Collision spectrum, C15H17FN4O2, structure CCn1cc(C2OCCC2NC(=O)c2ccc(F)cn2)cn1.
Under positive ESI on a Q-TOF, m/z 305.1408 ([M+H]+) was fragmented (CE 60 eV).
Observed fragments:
[76.0181,0.13],[77.0387,0.02],[80.0495,0.06],[81.0448,0.18],[92.0498,0.04],[96.0249,1.00],[107.0611,0.04],[109.0765,0.10],[110.0399,0.02],[119.0609,0.05],[123.0360,0.02],[134.0721,0.04]
CCS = 173.1
